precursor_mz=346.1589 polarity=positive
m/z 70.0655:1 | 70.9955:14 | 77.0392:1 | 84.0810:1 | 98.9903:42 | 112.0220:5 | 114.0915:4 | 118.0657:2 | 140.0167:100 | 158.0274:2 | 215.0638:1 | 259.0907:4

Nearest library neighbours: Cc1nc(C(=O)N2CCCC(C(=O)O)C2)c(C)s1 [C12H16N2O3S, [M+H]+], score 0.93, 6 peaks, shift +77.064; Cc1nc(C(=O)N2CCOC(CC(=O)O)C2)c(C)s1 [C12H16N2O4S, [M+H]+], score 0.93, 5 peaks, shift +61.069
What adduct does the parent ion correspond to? [M+H]+
Which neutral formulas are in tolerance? C16H17F2N7 (+0.8 ppm), C18H23N3O2S (+1.5 ppm), C15H21F6NO (-3.2 ppm), C15H21F2N3O4 (+4.7 ppm); 58 CHNOPSFCl formulas within 10 ppm
State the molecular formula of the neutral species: C18H23N3O2S
Canonical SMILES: Cc1nc(C(=O)N(CCN2CCOCC2)c2ccccc2)c(C)s1
Instrument: Bruker timsTOF Pro 2
Collision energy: 60 eV
Collision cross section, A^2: 180.3
